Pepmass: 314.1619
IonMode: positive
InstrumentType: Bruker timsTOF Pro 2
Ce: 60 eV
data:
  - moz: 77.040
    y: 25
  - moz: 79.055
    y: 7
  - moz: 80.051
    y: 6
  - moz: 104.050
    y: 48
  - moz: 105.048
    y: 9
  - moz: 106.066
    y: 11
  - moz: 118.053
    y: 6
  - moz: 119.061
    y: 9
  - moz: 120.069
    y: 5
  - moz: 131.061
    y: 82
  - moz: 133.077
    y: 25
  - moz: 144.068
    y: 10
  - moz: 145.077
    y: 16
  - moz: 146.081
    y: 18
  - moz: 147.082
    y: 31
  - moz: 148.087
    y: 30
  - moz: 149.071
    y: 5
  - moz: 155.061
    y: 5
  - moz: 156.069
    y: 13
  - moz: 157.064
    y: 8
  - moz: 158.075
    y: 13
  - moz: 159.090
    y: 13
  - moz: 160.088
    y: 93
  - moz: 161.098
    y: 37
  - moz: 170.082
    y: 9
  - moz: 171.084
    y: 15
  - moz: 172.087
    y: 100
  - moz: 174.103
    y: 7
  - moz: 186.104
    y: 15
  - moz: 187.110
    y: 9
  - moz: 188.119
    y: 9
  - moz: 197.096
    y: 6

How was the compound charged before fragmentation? [M+H]+. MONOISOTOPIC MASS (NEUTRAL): 313.1539. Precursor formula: C16H20N5O2+. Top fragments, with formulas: 186.104 C11H12N3+, 172.087 C10H10N3+, 160.088 C9H10N3+, 148.087 C8H10N3+, 145.077 C9H9N2+, 133.077 C8H9N2+, 131.061 C8H7N2+, 104.050 C7H6N+. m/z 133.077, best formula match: C8H9N2+. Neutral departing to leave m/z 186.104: C5H8N2O2. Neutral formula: C16H19N5O2. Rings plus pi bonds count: 10. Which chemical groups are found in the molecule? nitrile, pyridine, morpholine. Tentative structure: Cc1cc(C)c(C#N)c(N2CC(C)OC(c3nnc(C)o3)C2)n1. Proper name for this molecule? 4,6-dimethyl-2-[(2R,6R)-2-methyl-6-(5-methyl-1,3,4-oxadiazol-2-yl)morpholin-4-yl]pyridine-3-carbonitrile.
